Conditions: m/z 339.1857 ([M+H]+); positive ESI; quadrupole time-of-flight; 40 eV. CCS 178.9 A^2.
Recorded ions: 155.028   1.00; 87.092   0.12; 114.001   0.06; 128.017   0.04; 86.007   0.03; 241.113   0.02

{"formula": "C16H26N4O2S", "smiles": "CNc1snc(C)c1C(=O)N1CCN(C(=O)CC(C)(C)C)CC1"}
